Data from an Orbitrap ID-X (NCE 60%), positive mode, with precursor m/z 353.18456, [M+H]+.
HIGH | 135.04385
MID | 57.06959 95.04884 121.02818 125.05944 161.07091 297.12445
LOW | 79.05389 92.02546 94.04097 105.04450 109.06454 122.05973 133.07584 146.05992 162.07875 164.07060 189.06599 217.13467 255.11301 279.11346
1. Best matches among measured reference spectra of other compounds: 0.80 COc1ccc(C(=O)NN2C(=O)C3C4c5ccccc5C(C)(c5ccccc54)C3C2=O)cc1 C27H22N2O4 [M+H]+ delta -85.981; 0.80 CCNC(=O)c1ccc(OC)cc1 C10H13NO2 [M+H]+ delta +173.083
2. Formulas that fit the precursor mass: C13H28N4O5S (-2.2 ppm), C21H24N2O3 (-4.0 ppm), C13H25FN4O6 (+4.2 ppm); 26 CHNOPSFCl formulas within 5 ppm
3. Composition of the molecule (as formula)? C21H24N2O3
4. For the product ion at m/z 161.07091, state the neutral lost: C12H16O2
5. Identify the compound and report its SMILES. c1cc(OC)cc(C(=O)Nc2ccc3c(c2)CCC(=O)N3CC(C)C)c1
